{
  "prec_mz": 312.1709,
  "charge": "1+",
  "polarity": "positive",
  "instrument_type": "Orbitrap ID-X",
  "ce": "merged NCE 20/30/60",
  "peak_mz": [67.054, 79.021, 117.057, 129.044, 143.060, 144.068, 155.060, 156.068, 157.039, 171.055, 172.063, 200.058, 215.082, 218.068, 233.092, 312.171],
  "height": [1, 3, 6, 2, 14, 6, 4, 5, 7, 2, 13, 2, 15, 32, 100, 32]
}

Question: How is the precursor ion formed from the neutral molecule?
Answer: [M+H-H2O]+
Question: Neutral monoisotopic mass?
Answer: 329.1739
Question: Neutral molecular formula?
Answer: C18H23N3O3
Question: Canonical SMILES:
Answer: COc1ccc(C)cc1-n1ccc(C(=O)N(C)CC(O)C2CC2)n1
